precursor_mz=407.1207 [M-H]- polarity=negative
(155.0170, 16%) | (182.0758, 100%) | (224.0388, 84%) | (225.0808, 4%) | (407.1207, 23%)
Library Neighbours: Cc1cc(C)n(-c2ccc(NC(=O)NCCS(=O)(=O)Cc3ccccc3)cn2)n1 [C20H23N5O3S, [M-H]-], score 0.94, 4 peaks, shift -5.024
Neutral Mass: 408.1290
Candidate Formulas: C18H18F6N2O2 (+1.8 ppm), C18H24N4O3S2 (-2.5 ppm), C17H23ClF6O2 (-2.7 ppm), C17H24F3N2O2PS (+7.7 ppm); 194 CHNOPSFCl formulas within 10 ppm
Formula: C18H24N4O3S2
Groups: sulfone; urea; benzene ring
Smiles: O=C(NCCS(=O)(=O)Cc1ccccc1)Nc1nnc(C2CCCCC2)s1
Name: 3-(5-cyclohexyl-1,3,4-thiadiazol-2-yl)-1-(2-phenylmethanesulfonylethyl)urea
Instrument: Bruker timsTOF Pro 2
Collision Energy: 20 eV
Ccs: 208.1
